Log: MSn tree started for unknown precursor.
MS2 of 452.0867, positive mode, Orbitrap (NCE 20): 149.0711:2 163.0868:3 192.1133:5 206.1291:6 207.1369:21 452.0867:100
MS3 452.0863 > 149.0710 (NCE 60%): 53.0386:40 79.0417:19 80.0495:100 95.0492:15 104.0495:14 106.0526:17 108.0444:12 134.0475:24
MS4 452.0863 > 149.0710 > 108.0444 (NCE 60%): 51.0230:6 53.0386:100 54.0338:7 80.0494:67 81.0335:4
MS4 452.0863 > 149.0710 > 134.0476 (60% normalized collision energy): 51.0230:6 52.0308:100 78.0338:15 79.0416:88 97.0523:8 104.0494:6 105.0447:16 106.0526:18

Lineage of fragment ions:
C20H23ClN3O3S2+ -(C12H14ClNO2S2)-> C8H9N2O+ -(C2H3N)-> C6H6NO+
C20H23ClN3O3S2+ -(C12H14ClNO2S2)-> C8H9N2O+ -(CH3)-> C7H6N2O+
Q: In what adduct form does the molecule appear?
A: [M+H]+
Q: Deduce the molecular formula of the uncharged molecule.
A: C20H22ClN3O3S2
Q: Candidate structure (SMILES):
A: COc1ccc(NS(=O)(=O)c2sc3ccc(Cl)cc3c2C)cc1N1CCNCC1
